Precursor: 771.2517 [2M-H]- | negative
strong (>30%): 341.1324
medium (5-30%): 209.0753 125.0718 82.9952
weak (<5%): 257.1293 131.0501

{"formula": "C20H22N2O4S", "fragments": "209.0753 C10H13N2OS-; 125.0718 C6H9N2O-; 82.9952 C4H3S-", "smiles": "O=C(O)c1ccc(C(=O)NC2CCN(C(=O)CCc3ccccc3)CC2)s1", "instrument": "Bruker timsTOF Pro 2", "collision_energy": "60 eV", "ccs": "280.7"}
